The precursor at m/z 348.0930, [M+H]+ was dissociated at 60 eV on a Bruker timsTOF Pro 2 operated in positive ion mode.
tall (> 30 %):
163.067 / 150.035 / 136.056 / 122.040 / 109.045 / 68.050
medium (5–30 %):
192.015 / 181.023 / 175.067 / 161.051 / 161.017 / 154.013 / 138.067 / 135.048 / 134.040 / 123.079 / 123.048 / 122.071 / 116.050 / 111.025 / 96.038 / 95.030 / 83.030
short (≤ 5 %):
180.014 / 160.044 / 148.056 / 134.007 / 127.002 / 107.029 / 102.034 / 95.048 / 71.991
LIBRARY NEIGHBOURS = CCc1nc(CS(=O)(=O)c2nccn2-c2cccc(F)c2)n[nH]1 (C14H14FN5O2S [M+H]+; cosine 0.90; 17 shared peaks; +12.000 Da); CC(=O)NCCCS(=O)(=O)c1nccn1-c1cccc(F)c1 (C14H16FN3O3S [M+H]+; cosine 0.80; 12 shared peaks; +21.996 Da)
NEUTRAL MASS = 347.0852
CANDIDATE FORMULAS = C15H14FN5O2S (+1.4 ppm), C14H16ClF2N3O3 (+2.6 ppm), C10H17N7O3S2 (+6.6 ppm), C10H12F3N9S (-9.0 ppm); 84 CHNOPSFCl formulas within 10 ppm
FORMULA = C15H14FN5O2S
FRAGMENTS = 163.067 C9H8FN2+, 122.071 C6H8N3+, 109.045 C7H6F+
NAME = 3-cyclopropyl-5-({[1-(3-fluorophenyl)-1H-imidazol-2-yl]sulfonyl}methyl)-1H-1,2,4-triazole
SMILES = O=S(=O)(Cc1nc(C2CC2)n[nH]1)c1nccn1-c1cccc(F)c1
